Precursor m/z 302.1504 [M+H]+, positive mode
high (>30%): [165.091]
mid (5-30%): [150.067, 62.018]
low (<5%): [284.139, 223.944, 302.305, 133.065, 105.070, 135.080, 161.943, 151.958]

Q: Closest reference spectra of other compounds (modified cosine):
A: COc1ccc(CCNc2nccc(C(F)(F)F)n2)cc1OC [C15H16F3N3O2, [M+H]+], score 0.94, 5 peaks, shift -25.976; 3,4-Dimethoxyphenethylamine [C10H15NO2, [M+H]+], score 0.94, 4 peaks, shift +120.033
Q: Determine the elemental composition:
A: C16H19N3O3
Q: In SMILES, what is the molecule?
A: COc1cc(CCNC(=O)c2cncc(C)n2)ccc1OC
Q: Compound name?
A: N-[2-(3,4-dimethoxyphenyl)ethyl]-6-methylpyrazine-2-carboxamide
Q: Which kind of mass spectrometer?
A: Orbitrap ID-X
Q: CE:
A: 30% (normalized)
